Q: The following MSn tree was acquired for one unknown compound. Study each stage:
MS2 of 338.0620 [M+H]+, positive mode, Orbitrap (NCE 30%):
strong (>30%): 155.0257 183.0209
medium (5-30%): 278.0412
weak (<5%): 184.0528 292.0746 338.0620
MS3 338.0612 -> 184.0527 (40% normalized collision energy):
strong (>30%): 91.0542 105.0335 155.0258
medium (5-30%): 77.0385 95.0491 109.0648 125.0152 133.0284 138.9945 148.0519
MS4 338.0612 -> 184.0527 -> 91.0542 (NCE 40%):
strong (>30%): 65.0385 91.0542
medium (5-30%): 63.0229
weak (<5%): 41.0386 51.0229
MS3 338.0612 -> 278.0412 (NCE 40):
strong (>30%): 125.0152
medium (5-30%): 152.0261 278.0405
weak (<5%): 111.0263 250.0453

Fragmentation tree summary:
C16H17ClNO3S+ -(C7H6O2S)-> C9H11ClNO+ -(C2H4ClNO)-> C7H7+
C16H17ClNO3S+ -(C2H4O2)-> C14H13ClNOS+
{"formula": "C16H16ClNO3S", "class": "Organic acids and derivatives > Carboxylic acids and derivatives > Amino acids, peptides, and analogues", "smiles": "COC(=O)C(c1ccccc1Cl)N1CCC2SC(=O)C=C2C1", "name": "clopidogrel thiolactone"}
